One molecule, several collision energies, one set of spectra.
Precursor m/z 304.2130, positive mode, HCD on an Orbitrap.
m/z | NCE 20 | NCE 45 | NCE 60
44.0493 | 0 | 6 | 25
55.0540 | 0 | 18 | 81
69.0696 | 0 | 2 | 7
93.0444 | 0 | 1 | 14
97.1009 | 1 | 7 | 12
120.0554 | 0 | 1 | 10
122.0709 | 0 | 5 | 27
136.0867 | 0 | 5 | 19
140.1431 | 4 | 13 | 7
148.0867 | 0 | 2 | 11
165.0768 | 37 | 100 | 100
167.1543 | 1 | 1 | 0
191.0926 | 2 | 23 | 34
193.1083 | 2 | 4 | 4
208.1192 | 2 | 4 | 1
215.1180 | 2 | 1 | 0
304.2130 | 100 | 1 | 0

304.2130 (C16H26N5O+) dominates at low energy and 165.0768 (C7H9N4O+) at high energy.
Identify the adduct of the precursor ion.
[M+H]+
Major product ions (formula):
191.0926 C9H11N4O+; 165.0768 C7H9N4O+; 148.0867 C8H10N3+; 140.1431 C9H18N+; 136.0867 C7H10N3+; 122.0709 C6H8N3+; 120.0554 C6H6N3+; 97.1009 C7H13+
Molecular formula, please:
C16H25N5O
Structure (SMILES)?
NC(=O)c1cc(N2CCN(CC3CCCCC3)CC2)ncn1
